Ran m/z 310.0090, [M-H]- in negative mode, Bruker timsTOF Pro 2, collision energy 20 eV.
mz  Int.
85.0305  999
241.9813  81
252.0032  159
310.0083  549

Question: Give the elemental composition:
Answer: C13H14BrNO3
Question: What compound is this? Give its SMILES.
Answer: Cc1cc(NC(=O)COC(=O)C2CC2)ccc1Br
